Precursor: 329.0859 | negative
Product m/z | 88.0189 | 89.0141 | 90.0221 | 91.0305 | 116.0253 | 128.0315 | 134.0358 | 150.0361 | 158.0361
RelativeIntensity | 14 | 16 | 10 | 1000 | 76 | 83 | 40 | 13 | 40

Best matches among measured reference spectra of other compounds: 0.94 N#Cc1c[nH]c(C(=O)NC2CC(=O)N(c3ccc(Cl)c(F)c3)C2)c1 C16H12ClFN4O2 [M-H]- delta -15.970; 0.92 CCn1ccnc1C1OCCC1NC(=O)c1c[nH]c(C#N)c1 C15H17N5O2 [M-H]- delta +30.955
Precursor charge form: [M-H]-
Molecule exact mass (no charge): 330.0928
Formula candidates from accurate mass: C10H17ClF6N2O (-0.6 ppm), C16H12F2N4O2 (+1.0 ppm), C12H19N4O3PS (+4.9 ppm); 81 CHNOPSFCl formulas within 10 ppm
Which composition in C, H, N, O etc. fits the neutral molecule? C16H12F2N4O2
What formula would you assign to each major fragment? 158.0361 C8H4N3O-; 134.0358 C6H4N3O-; 128.0315 C6H4F2N-; 116.0253 C6H2N3-; 91.0305 C5H3N2-
SMILES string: N#Cc1c[nH]c(C(=O)NC2CC(=O)N(c3c(F)cccc3F)C2)c1
So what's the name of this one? 4-cyano-N-[1-(2,6-difluorophenyl)-5-oxopyrrolidin-3-yl]-1H-pyrrole-2-carboxamide
Instrument: Bruker timsTOF Pro 2
Which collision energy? 60 eV
Collision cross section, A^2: 180.3
